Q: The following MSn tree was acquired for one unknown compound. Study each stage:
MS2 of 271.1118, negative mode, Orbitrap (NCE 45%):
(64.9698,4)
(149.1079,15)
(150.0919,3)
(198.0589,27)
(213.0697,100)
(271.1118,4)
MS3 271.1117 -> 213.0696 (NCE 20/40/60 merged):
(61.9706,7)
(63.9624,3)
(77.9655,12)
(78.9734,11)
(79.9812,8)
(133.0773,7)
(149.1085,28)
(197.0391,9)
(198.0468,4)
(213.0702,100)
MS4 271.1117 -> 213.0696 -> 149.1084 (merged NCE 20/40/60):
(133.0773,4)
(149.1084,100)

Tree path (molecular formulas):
C12H19N2O3S- -(C3H6O)-> C9H13N2O2S-
{"adduct": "[M-H]-", "formula": "C12H20N2O3S", "smiles": "CC(O)CNS(=O)(=O)c1ccc(C(C)(C)C)nc1"}
